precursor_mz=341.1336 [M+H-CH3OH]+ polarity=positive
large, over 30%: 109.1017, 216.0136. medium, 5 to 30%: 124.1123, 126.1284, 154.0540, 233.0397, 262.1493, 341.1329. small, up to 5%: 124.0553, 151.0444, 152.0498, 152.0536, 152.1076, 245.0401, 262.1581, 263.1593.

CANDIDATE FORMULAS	C17H25FN2O4S (+1.7 ppm), C20H24F4S (-2.5 ppm), C11H21N10O3P (-2.8 ppm), C12H21ClN10O2 (-3.2 ppm); 96 CHNOPSFCl formulas within 10 ppm
FORMULA	C17H25FN2O4S
FRAGMENTS	216.0136 C8H7FNO3S+; 126.1284 C8H16N+; 109.1017 C8H13+
SMILES	COC1(CNC(=O)c2cc(F)ccc2NS(C)(=O)=O)CCC(C)CC1
INSTRUMENT	Bruker timsTOF Pro 2
COLLISION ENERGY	20 eV
CCS	182.1
